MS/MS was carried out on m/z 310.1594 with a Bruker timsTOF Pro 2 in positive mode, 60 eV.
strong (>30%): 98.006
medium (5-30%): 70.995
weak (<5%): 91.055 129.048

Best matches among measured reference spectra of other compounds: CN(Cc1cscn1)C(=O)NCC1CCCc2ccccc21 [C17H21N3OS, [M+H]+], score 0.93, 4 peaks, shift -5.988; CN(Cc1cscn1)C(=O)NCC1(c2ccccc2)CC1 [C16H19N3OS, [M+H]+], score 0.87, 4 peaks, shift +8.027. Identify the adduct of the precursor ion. [M+H]+. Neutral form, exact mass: 309.1511. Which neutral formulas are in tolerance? C23H19N (+1.2 ppm), C15H23N3O2S (+3.3 ppm), C10H24ClN7S (+6.1 ppm), C12H27N3O2S2 (-7.6 ppm), C8H20FN9OS (+8.3 ppm); 27 CHNOPSFCl formulas within 10 ppm. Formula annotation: C15H23N3O2S. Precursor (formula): C15H24N3O2S+. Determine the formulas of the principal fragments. 129.048 C5H9N2S+, 98.006 C4H4NS+. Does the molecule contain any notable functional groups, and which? urea; thiazole. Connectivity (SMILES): CN(Cc1cscn1)C(=O)NC1CCOC2(CCCC2)C1.
